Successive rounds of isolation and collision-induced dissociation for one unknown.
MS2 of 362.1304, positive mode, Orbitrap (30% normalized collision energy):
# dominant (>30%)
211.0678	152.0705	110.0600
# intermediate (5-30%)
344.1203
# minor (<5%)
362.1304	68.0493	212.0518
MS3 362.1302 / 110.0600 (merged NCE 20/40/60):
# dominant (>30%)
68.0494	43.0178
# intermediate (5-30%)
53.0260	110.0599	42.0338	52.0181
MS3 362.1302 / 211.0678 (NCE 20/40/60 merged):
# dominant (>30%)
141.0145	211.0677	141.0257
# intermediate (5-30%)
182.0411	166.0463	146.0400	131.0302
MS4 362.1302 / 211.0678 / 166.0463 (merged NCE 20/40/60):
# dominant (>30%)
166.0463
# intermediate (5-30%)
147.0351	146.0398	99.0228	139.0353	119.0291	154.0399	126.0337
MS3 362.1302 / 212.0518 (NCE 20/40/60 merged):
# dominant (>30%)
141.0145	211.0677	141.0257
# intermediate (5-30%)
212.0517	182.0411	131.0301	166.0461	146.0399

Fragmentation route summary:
C18H18F2N3O3+, minus C12H10F2N2O2 gives C6H8NO+
C18H18F2N3O3+, minus C8H9NO2 gives C10H9F2N2O+, minus CH3NO gives C9H6F2N+
ADDUCT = [M+H]+
FORMULA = C18H17F2N3O3
SMILES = Cc1noc(C)c1CCC(=O)NCc1cc(-c2ccc(F)cc2F)on1
